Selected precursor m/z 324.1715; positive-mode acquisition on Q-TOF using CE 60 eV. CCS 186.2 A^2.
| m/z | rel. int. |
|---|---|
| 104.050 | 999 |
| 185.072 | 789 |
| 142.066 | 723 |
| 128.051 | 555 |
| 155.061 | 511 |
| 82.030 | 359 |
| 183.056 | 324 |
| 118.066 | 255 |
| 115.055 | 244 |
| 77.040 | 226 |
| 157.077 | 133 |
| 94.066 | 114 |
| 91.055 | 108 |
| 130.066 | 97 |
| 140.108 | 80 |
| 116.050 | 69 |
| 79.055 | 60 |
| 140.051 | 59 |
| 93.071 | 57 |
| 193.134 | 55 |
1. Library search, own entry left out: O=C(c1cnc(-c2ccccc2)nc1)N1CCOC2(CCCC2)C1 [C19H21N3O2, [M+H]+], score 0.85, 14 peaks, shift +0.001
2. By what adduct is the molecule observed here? [M+H]+
3. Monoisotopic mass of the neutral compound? 323.1634
4. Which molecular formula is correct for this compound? C19H21N3O2
5. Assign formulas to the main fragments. 185.072 C11H9N2O+; 155.061 C10H7N2+; 104.050 C7H6N+
6. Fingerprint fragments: 77.040 = phenyl
7. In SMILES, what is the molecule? O=C(c1cnc(-c2ccccc2)nc1)N1CCC2(CCOCC2)C1
8. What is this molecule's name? 2-(2-phenylpyrimidine-5-carbonyl)-8-oxa-2-azaspiro[4.5]decane
